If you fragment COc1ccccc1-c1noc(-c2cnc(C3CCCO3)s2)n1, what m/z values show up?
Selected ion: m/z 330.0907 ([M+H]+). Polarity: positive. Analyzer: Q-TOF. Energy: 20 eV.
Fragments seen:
strong (>30%): 182.0282 330.0914 [C16H16N3O3S+]
medium (5-30%): 154.0327 [C7H8NOS+] 312.0813 [C16H14N3O2S+]
weak (<5%): 110.0606 260.0491 [C12H10N3O2S+] 297.0575 [C15H11N3O2S+] 300.0809 [C15H14N3O2S+]
